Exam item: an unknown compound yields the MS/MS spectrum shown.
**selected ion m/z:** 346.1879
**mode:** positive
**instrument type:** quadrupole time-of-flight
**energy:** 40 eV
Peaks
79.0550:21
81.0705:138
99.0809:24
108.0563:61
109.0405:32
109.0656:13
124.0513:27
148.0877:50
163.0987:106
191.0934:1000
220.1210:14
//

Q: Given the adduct [M+H]+, what is the neutral mass? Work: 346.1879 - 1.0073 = 345.1806 Da.
Note: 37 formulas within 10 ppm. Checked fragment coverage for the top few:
C17H23N5O3 +1.5 ppm, 100%
C14H24FN5O4 -1.8 ppm, 100%
C15H28N3O4P -3.2 ppm, 100%
C11H24N9O2P +4.5 ppm, 100%
Equal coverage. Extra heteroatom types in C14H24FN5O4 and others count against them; C17H23N5O3 stands (+1.5 ppm, RDBE 9).
Can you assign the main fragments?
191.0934 C9H11N4O+, loss of C8H13NO2
163.0987 C8H11N4+, loss of C9H13NO3
148.0877 C8H10N3+, loss of C9H14N2O3
109.0405 C5H5N2O+, loss of C12H19N3O2
108.0563 C5H6N3+, loss of C12H18N2O3
81.0705 C6H9+, loss of C11H15N5O3
ID: Cn1cnc(-c2nnc(C3(C)CN(C(=O)C4CCC(C)(C)O4)C3)o2)c1  FORMULA: C17H23N5O3
